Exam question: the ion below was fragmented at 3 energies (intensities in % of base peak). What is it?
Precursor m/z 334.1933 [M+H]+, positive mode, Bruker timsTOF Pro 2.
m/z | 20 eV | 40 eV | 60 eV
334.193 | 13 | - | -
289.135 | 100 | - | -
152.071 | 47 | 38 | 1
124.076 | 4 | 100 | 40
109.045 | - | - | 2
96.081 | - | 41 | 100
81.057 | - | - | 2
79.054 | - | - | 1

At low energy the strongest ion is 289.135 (C16H18FN2O2+), but at high energy 96.081 (C6H10N+) outgrows it.
{"fragments": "289.135 C16H18FN2O2+; 152.071 C8H10NO2+; 124.076 C7H10NO+; 96.081 C6H10N+", "formula": "C18H24FN3O2", "smiles": "CCCc1nc(C)c(C(=O)NCC(c2cccc(F)c2)N(C)C)o1", "name": "N-[2-(dimethylamino)-2-(3-fluorophenyl)ethyl]-4-methyl-2-propyl-1,3-oxazole-5-carboxamide"}
